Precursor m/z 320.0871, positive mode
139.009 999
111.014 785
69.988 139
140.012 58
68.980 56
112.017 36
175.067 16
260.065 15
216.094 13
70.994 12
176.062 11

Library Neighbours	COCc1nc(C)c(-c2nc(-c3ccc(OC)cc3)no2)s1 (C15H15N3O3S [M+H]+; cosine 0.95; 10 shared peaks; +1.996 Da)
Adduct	[M+H]+
Formula	C15H14FN3O2S
Fragments	111.014 C5H5NS+
Groups	methoxy; benzene ring; thiazole; aryl fluoride
Smiles	COCc1nc(C)c(-c2nc(-c3ccc(F)c(C)c3)no2)s1
Name	3-(4-fluoro-3-methylphenyl)-5-[2-(methoxymethyl)-4-methyl-1,3-thiazol-5-yl]-1,2,4-oxadiazole
Instrument	Bruker timsTOF Pro 2
Collision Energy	40 eV
Ccs	178.8
